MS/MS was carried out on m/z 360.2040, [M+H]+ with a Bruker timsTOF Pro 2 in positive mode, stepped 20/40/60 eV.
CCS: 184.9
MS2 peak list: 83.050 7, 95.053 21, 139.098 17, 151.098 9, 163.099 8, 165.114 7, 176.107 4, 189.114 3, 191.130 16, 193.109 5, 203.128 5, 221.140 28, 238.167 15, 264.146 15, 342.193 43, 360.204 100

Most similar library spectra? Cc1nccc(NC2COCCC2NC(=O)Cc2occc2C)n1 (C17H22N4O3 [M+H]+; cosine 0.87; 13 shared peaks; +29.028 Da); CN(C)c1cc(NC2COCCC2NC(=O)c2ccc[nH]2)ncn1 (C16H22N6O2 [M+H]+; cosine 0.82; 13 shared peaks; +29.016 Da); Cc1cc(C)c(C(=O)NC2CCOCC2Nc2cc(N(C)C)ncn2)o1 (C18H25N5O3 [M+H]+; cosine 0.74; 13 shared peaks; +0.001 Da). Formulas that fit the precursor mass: C18H25N5O3 (+2.7 ppm), C17H29NO7 (+6.5 ppm), C16H24F3N5O (+9.5 ppm); 40 CHNOPSFCl formulas within 10 ppm. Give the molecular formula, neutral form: C18H25N5O3. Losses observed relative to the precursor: H2O (water) to 342.193. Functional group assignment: amide, furan, pyrimidine. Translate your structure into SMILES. Cc1ccoc1CC(=O)NC1CCOCC1Nc1cc(N(C)C)ncn1.
